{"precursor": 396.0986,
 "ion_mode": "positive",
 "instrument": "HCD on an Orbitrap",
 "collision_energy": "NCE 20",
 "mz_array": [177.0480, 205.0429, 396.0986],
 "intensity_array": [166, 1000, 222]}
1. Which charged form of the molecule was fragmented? [M+H]+
2. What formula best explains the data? C18H16F3N3O2S
3. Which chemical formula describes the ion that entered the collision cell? C18H17F3N3O2S+
4. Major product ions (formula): 205.0429 C10H9N2OS+, 177.0480 C9H9N2S+
5. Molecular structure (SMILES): N(Cc1ccc(OC(F)(F)F)cc1)C(=O)CN(C)c1nc2ccccc2s1
